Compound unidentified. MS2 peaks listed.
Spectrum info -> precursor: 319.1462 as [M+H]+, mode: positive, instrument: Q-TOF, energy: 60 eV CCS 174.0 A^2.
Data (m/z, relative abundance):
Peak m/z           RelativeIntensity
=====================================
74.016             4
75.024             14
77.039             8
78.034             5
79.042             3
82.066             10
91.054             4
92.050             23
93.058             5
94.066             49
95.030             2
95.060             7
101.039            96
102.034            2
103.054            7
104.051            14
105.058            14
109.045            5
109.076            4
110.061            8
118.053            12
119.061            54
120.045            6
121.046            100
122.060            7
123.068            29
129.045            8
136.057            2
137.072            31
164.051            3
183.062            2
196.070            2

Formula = C17H19FN2O3
Name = 2-(2-fluorophenyl)-2-methoxy-N-[(6-methyl-2-oxo-1,2-dihydropyridin-4-yl)methyl]propanamide
Smiles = COC(C)(C(=O)NCc1cc(C)[nH]c(=O)c1)c1ccccc1F
